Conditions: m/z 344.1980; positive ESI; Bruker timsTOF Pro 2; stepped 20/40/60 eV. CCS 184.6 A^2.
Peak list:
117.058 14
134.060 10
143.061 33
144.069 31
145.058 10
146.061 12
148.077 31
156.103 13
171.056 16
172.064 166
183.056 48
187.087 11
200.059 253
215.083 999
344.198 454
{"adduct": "[M+H]+", "neutral_mass": "343.1896", "precursor_ion": "C19H26N3O3+", "formula": "C19H25N3O3", "smiles": "N1(C(=O)c2cnn(-c3ccccc3OC)c2C)CCC(C)C(OC)C1", "name": "3-methoxy-1-[1-(2-methoxyphenyl)-5-methyl-1H-pyrazole-4-carbonyl]-4-methylpiperidine"}
